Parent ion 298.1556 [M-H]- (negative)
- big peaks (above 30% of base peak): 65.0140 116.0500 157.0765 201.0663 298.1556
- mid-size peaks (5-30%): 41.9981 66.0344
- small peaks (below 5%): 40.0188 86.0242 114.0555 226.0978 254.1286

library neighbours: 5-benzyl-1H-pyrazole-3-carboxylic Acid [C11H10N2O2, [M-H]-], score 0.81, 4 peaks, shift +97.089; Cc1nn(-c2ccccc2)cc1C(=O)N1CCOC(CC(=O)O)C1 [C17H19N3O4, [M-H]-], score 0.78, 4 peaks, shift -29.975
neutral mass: 299.1634
candidate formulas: C14H25ClF3N (+0.4 ppm), C9H25N5O4S (+0.5 ppm), C12H22ClN7 (+1.2 ppm), C17H21N3O2 (-1.7 ppm), C10H21N9S (-4.0 ppm); 11 CHNOPSFCl formulas within 5 ppm
formula: C17H21N3O2
rdbe: 9
smiles: CCC1CN(C(=O)c2cc(Cc3ccccc3)[nH]n2)CCO1
instrument: Orbitrap ID-X
collision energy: stepped or merged NCE 20/30/60
